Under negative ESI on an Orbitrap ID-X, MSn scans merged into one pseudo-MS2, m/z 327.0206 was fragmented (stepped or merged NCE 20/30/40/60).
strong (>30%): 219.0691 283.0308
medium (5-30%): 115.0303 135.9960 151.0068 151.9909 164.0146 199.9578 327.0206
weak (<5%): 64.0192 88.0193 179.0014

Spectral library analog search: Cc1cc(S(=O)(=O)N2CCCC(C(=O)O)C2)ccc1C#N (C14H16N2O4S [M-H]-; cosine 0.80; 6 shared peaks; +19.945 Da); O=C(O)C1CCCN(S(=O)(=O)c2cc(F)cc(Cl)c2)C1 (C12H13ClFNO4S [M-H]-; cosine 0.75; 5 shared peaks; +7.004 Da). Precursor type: [M-H]-. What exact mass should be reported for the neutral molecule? 328.0285. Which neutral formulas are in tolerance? C13H13ClN2O4S (-1.8 ppm), C10H7F2N6O3P (-2.0 ppm), C9H11F2N2O7P (+2.1 ppm), C12H2F2N8O2 (+3.0 ppm), C7H16F3N2O3PS2 (-4.1 ppm); 61 CHNOPSFCl formulas within 5 ppm. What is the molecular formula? C13H13ClN2O4S. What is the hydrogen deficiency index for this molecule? 8. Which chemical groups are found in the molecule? carboxylic acid, nitrile, sulfonamide, benzene ring, pyrrolidine, aryl chloride. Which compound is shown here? rac-(3R,4R)-1-(3-chloro-4-cyanobenzenesulfonyl)-4-methylpyrrolidine-3-carboxylic acid. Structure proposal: CC1CN(S(=O)(=O)c2ccc(C#N)c(Cl)c2)CC1C(=O)O.
